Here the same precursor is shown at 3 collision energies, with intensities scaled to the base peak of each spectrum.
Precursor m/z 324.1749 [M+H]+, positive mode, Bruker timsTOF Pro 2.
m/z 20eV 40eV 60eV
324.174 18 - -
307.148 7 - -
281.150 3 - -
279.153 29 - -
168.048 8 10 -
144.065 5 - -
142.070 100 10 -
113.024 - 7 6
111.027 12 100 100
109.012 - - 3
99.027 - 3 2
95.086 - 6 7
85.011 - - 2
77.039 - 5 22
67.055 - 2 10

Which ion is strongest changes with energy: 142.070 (C7H12NS+) at the low end, 111.027 (C6H7S+) at the high end.
{"fragments": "279.153 C15H23N2OS+; 168.048 C8H10NOS+; 142.070 C7H12NS+; 111.027 C6H7S+; 77.039 C6H5+", "formula": "C16H25N3O2S", "smiles": "CN(CCc1cccs1)C(=O)NCC1CCC(C(N)=O)CC1"}
